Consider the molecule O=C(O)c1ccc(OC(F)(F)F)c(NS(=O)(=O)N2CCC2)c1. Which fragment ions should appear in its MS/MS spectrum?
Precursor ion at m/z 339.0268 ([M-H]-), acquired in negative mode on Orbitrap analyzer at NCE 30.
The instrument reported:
# S [>30%]
174.0165, 218.0063, 281.9684 [C8H3F3NO5S-]
# M [5-30%]
84.9903 [CF3O-], 299.9792
# W [<5%]
121.0164 [C6H3NO2-], 209.0385 [C9H9N2O2S-], 237.9787 [C7H3F3NO3S-]
